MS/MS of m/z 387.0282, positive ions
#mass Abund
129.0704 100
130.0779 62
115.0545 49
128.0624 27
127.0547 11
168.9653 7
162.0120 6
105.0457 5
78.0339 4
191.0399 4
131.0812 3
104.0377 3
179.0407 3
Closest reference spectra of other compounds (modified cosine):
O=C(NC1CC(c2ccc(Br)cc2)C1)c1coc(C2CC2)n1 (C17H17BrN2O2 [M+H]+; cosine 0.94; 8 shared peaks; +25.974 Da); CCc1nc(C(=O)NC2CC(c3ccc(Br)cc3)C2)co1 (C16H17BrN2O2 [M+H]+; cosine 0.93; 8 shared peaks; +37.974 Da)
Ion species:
[M+H]+
Neutral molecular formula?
C17H15BrN4S
Molecular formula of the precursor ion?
C17H16BrN4S+
Structural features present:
benzene ring; pyridine; pyrrolidine; aryl bromide
Compound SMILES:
Brc1ccc(C2CCCN2c2nnc(-c3ccccn3)s2)cc1
MS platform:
Bruker timsTOF Pro 2
Which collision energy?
60 eV
Collision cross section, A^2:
180.8
